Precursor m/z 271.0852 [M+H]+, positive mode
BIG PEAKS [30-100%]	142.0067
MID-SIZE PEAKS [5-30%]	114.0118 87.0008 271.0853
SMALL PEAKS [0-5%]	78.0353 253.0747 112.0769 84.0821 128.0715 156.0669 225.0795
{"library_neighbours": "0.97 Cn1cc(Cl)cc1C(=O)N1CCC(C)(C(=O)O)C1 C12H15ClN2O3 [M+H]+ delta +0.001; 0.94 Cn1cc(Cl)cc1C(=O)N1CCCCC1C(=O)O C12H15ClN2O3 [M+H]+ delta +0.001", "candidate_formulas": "C9H18O7S (+2.2 ppm), C12H15ClN2O3 (+3.0 ppm), C7H16Cl2N6O (+6.1 ppm), C10H12ClFN6 (-6.2 ppm); 30 CHNOPSFCl formulas within 10 ppm", "formula": "C12H15ClN2O3", "diagnostic_ions": "84.0821 = tetrahydropyridinium (piperidine type)", "smiles": "Cn1cc(Cl)cc1C(=O)N1CCCC(C(=O)O)C1", "instrument": "Bruker timsTOF Pro 2", "collision_energy": "20/40/60 eV combined", "ccs": "156.7"}
